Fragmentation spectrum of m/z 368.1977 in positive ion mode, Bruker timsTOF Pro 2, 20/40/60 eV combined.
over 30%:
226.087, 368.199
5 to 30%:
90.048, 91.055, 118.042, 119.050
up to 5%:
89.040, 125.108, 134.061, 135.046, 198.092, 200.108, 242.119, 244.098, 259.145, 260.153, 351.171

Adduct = [M+H]+
Neutral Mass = 367.1896
Precursor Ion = C21H26N3O3+
Fragments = 226.087 C14H12NO2+, 119.050 C8H7O+, 91.055 C7H7+, 90.048 C7H6+, 89.040 C7H5+
Diagnostic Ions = 91.055 = benzyl/tropylium
Formula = C21H25N3O3
Rdbe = 11
Groups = amide, benzene ring, pyridine, piperidine
Smiles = Cc1ccc(OCc2cccc(C(=O)N3CCC(CC(N)=O)CC3)c2)cn1
